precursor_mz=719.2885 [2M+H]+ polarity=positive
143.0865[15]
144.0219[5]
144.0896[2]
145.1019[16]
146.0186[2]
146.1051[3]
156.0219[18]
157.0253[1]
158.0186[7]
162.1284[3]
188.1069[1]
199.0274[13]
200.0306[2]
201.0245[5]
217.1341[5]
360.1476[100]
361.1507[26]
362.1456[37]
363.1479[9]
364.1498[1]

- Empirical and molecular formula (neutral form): C19H22ClN3O2
- Structure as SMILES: COc1ncc(CNC(=O)N2CC(Cc3cccc(C)c3)C2)cc1Cl
- Instrument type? Bruker timsTOF Pro 2
- Which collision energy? 20/40/60 eV combined
- CCS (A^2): 261.9
